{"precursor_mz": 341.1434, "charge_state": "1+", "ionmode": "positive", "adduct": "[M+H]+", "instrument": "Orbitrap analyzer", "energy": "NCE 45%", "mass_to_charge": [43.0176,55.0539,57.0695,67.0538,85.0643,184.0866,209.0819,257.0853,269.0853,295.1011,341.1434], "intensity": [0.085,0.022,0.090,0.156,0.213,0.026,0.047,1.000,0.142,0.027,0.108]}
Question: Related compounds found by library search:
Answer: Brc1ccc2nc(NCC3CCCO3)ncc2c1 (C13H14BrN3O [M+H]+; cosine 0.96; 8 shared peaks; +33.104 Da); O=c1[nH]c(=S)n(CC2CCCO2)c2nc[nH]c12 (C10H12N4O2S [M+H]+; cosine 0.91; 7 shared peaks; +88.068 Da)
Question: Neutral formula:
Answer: C18H20N4OS
Question: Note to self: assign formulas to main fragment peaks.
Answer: 269.0853 C14H13N4S+; 257.0853 C13H13N4S+; 209.0819 C12H9N4+; 85.0643 C5H9O+; 67.0538 C5H7+; 57.0695 C4H9+; 43.0176 C2H3O+
Question: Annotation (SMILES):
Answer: C1COC(CNc2nc(SC)nc(-c3ccc(C)cc3)c2C#N)C1
